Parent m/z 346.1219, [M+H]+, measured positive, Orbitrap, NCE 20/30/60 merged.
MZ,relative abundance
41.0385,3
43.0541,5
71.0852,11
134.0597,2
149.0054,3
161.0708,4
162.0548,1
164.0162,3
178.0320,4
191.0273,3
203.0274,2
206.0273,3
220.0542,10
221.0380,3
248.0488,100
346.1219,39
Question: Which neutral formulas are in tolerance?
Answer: C17H19N3O3S (-0.3 ppm), C9H23N5O5S2 (+1.6 ppm), C25H15NO (-2.1 ppm), C17H17ClFN5 (-3.0 ppm); 37 CHNOPSFCl formulas within 5 ppm
Question: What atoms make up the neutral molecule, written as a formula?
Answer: C17H19N3O3S
Question: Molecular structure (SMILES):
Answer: CCC(CC)C(=O)Nc1nc(-c2ccc3c(c2)NC(=O)CO3)cs1
